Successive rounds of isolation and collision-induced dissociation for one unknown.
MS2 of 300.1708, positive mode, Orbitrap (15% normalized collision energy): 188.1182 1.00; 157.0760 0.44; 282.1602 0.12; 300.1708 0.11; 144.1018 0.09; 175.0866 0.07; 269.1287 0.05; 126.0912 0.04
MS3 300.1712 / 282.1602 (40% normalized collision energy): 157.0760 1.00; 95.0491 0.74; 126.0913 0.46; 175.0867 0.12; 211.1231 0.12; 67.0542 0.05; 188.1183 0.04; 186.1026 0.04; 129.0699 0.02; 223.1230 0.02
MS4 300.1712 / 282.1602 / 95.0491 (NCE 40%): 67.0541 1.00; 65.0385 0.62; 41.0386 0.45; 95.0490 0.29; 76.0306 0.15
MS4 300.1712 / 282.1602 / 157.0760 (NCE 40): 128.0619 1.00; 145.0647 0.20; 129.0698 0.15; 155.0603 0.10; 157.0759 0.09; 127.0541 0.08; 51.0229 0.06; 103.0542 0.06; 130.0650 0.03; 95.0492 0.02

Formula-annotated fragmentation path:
C17H22N3O2+, minus H2O gives C17H20N3O+, minus C11H13N3 gives C6H7O+
C17H22N3O2+, minus H2O gives C17H20N3O+, minus C7H11NO gives C10H9N2+
Adduct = [M+H]+
Formula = C17H21N3O2
Smiles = CN(Cc1cc(-c2ccccc2)n[nH]1)C(=O)C1(O)CCCC1
